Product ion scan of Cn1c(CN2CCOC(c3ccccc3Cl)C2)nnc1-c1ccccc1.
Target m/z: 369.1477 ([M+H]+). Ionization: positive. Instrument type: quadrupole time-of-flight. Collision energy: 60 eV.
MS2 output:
mz,intensity
103.0548,57
125.0159,100
130.0661,92
144.0815,79
145.0889,32
160.0878,94
180.0585,68
210.0694,32
